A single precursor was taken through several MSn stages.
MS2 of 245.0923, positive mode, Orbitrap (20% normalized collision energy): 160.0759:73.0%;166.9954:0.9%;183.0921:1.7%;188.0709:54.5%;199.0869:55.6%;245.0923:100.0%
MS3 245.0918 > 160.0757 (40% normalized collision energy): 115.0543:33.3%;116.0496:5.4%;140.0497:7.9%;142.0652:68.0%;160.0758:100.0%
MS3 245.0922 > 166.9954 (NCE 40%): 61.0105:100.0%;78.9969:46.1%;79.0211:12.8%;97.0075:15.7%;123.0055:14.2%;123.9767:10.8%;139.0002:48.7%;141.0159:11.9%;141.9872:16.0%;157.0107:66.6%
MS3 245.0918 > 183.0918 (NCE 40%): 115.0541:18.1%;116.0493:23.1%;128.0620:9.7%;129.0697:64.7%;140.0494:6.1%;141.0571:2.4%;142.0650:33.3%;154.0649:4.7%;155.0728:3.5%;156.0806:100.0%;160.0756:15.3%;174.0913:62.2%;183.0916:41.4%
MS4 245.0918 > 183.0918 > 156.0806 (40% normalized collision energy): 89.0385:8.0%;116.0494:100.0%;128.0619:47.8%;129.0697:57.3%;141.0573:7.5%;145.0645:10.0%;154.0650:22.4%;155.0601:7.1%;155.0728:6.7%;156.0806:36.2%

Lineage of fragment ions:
C13H13N2O3+ -(CH2O3)-> C12H11N2+ -(CHN)-> C11H10N+
Adduct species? [M+H]+
Give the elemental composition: C13H12N2O3
What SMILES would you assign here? C(=O)(NCC(=O)O)c1cc(C)c2ccccc2n1
